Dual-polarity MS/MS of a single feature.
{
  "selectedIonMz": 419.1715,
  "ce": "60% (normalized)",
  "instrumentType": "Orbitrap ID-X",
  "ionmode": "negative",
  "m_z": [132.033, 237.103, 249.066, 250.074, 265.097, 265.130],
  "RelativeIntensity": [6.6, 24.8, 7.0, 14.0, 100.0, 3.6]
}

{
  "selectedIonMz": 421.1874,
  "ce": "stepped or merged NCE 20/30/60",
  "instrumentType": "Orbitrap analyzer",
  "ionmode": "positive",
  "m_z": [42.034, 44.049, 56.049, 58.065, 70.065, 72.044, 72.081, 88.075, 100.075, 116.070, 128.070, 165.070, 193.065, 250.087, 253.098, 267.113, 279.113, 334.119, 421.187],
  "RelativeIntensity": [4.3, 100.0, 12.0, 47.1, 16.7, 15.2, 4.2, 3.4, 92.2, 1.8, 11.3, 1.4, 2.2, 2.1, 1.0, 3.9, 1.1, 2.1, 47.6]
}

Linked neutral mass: 420.1788 from 419.1715 as [M-H]-; 420.1801 from 421.1874 as [M+H]+
{"formula": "C23H24N4O4", "fragments": "from the [M+H]+ precursor, 100.075 C5H10NO+; 72.044 C3H6NO+; 70.065 C4H8N+; 58.065 C3H8N+; 44.049 C2H6N+", "smiles": "O1CCCNCC1C(=O)NC(C#N)Cc1ccc(-c2ccc3oc(=O)n(C)c3c2)cc1", "name": "brensocatib"}
